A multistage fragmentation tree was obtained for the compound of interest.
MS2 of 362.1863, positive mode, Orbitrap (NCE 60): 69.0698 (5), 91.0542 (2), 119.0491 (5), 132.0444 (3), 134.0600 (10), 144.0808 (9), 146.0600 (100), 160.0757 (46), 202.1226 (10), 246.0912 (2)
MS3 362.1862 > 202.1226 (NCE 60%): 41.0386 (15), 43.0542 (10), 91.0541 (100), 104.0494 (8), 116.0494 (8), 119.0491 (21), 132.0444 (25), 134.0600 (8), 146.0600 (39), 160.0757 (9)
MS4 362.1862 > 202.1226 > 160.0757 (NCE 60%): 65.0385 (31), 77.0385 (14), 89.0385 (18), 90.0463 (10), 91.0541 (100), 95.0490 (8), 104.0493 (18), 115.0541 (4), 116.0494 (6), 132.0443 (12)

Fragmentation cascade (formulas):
C22H24N3O2+ -(C9H8N2O)-> C13H16NO+ -(C3H6)-> C10H10NO+
1. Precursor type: [M+H]+
2. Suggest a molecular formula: C22H23N3O2
3. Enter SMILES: CC(C)CC(C(=O)Nc1cccc2[nH]ccc12)N1Cc2ccccc2C1=O
